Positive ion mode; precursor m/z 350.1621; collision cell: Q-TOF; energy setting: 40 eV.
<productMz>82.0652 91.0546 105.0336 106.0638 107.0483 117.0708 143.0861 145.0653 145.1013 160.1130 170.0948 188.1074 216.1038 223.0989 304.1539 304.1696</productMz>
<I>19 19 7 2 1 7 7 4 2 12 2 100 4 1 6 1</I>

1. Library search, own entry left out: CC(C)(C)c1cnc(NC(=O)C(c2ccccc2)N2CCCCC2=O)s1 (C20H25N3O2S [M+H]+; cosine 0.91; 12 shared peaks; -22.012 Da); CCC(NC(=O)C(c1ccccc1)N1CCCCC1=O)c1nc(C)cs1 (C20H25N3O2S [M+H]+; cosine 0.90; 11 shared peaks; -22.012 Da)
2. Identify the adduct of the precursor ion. [M+H]+
3. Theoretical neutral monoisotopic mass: 349.1539
4. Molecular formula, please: C19H19N5O2
5. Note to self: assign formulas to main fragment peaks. 188.1074 C12H14NO+; 160.1130 C11H14N+; 117.0708 C9H9+; 91.0546 C7H7+; 82.0652 C5H8N+
6. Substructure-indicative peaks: 91.0546 = benzyl/tropylium
7. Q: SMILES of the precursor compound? n1ccc2nccc(NC(=O)C(c3ccccc3)N3CCCCC3=O)n12
